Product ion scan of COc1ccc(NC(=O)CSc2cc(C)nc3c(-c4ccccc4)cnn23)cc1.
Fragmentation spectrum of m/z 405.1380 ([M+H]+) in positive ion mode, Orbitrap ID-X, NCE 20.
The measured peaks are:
226.097;3
242.074;6 (C13H12N3S+)
256.090;7 (C14H14N3S+)
282.070;70 (C15H12N3OS+)
331.155;33
405.138;100 (C22H21N4O2S+)
